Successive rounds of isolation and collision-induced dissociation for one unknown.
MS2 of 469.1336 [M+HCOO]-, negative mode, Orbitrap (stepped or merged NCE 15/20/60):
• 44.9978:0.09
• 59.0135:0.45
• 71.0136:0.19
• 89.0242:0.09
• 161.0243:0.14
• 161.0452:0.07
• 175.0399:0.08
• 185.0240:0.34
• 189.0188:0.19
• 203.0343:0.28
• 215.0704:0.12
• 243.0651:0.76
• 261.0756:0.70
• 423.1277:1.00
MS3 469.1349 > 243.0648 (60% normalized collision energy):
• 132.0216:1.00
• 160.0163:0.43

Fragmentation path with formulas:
C21H25O12- -(C7H14O8)-> C14H11O4-
Question: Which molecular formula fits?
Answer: C20H24O10
Question: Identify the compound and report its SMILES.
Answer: CC(C)(O)C1Oc2cc3oc(=O)ccc3cc2C1OC1OC(CO)C(O)C(O)C1O
